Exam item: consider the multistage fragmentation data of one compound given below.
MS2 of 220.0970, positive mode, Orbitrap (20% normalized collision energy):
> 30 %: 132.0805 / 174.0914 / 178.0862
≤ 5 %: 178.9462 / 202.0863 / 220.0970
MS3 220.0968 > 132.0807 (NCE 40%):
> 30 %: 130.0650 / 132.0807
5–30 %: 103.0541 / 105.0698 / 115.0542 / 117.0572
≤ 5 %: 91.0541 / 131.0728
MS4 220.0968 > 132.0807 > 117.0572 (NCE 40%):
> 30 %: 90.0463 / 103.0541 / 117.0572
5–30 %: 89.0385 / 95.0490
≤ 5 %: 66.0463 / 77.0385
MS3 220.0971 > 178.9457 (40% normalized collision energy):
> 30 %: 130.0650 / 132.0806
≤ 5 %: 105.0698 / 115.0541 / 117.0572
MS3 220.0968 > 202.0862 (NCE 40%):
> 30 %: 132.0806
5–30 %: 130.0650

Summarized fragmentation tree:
C12H14NO3+ -(C3H4O3)-> C9H10N+ -(CH3)-> C8H7N+
C12H14NO3+ -(H2O)-> C12H12NO2+
{"adduct": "[M+H]+", "formula": "C12H13NO3", "smiles": "CC(=O)N1Cc2ccccc2CC1C(=O)O"}
